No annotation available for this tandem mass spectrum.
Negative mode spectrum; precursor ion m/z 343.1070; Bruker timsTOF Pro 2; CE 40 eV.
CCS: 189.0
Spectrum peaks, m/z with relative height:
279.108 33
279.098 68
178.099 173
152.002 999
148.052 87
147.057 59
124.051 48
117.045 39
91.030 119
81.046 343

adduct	[M-H]-
formula	C16H17ClN6O
name	N-[1-(3-chloro-5-cyanopyridin-2-yl)piperidin-4-yl]-1-methyl-1H-pyrazole-4-carboxamide
smiles	Cn1cc(C(=O)NC2CCN(c3ncc(C#N)cc3Cl)CC2)cn1
